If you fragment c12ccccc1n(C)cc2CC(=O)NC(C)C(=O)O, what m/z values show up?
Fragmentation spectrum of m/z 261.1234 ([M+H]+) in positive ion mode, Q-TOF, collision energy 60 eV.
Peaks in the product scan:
77.038 53
91.054 15
103.054 27
115.055 28
128.050 32
129.057 21
143.073 66
144.081 100
Collision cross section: 156.8
